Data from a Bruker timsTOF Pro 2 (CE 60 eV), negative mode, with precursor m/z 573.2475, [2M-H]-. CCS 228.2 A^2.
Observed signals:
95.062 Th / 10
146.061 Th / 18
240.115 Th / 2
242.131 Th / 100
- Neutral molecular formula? C15H17N3O3
- Formula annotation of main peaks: 242.131 C14H16N3O-, 146.061 C9H8NO-, 95.062 C5H7N2-
- Name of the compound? 2-[3-(1,3-dimethyl-1H-pyrazole-5-amido)phenyl]propanoic acid
- Report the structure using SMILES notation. Cc1cc(C(=O)Nc2cccc(C(C)C(=O)O)c2)n(C)n1
